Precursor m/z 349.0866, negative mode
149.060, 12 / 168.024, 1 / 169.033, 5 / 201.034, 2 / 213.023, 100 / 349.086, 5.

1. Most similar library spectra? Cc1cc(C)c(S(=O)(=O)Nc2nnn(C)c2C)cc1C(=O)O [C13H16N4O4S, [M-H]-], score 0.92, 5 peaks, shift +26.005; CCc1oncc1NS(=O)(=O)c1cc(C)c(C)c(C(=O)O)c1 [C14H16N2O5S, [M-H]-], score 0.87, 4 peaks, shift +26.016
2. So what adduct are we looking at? [M-H]-
3. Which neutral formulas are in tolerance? C16H18N2O5S (+0.7 ppm), C15H20ClFO6 (+1.8 ppm), C22H13F3O (+5.8 ppm), C8H17ClF2N6O5 (+6.2 ppm), C9H18F4N6S2 (-9.1 ppm); 111 CHNOPSFCl formulas within 10 ppm
4. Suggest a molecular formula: C16H18N2O5S
5. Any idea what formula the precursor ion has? C16H17N2O5S-
6. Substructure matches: carboxylic acid; sulfonamide; benzene ring
7. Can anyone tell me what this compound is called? 5-[(5-cyclopropyl-3-methyl-1,2-oxazol-4-yl)sulfamoyl]-2,4-dimethylbenzoic acid
8. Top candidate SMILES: Cc1cc(C)c(S(=O)(=O)Nc2c(C)noc2C2CC2)cc1C(=O)O
9. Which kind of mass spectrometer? Bruker timsTOF Pro 2
10. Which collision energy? 20 eV
11. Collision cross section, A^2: 178.3
